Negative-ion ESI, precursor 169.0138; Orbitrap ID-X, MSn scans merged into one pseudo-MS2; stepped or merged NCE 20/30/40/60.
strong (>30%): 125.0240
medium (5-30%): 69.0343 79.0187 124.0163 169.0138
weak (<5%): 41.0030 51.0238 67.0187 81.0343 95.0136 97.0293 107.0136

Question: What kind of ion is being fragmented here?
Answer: [M-H]-
Question: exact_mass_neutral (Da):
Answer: 170.0215
Question: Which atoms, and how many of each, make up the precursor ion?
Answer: C7H5O5-
Question: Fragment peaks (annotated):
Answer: 125.0240 C6H5O3-; 124.0163 C6H4O3-; 79.0187 C5H3O-
Question: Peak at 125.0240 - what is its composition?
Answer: C6H5O3-
Question: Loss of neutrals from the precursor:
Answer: CO2 (carbon dioxide) to 125.0240
Question: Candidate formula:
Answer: C7H6O5
Question: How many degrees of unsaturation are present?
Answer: 5
Question: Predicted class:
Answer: Benzene and substituted derivatives / Benzoic acids and derivatives
Question: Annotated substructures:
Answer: carboxylic acid, phenol, benzene ring
Question: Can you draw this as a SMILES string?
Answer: O=C(O)c1cc(O)c(O)c(O)c1
Question: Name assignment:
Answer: Gallic acid
Question: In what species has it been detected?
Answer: Vitis vinifera, Camellia sinensis and others
